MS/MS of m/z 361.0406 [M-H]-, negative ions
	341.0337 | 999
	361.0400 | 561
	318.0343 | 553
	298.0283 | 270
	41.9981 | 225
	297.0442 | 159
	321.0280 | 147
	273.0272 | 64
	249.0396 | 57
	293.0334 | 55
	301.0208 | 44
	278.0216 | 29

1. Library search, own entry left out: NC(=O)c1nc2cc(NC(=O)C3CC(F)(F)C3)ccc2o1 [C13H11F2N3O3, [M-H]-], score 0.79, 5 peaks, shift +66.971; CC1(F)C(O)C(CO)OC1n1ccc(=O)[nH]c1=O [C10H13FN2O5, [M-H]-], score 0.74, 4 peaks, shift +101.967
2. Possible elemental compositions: C9H19ClN4O5S2 (-1.8 ppm), C15H8F6N2O2 (-3.1 ppm), C23H7FN2O2 (-3.5 ppm); 77 CHNOPSFCl formulas within 5 ppm
3. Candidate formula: C15H8F6N2O2
4. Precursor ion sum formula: C15H7F6N2O2-
5. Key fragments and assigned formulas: 341.0337 C15H6F5N2O2-; 321.0280 C15H5F4N2O2-; 297.0442 C14H6F5N2-; 273.0272 C14H4F3N2O-; 41.9981 CNO-
6. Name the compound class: Organoheterocyclic compounds > Benzimidazoles > Phenylbenzimidazoles
7. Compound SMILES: O=c1[nH]c2cc(C(F)(F)F)ccc2n1-c1cc(C(F)(F)F)ccc1O
8. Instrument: Orbitrap ID-X
9. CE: NCE 45%
